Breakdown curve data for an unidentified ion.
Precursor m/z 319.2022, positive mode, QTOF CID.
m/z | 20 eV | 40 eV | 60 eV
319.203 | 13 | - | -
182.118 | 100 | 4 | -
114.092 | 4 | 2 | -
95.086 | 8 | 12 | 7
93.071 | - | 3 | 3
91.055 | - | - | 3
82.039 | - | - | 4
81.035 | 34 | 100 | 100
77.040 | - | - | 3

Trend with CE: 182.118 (C10H16NO2+) dominant early, 81.035 (C5H5O+) dominant late.
{"adduct": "[M+H]+", "fragments": "182.118 C10H16NO2+, 95.086 C7H11+, 81.035 C5H5O+", "formula": "C18H26N2O3", "smiles": "O=C(NC(C1CC1)C1CC1)N(Cc1ccco1)CC1CCCO1"}
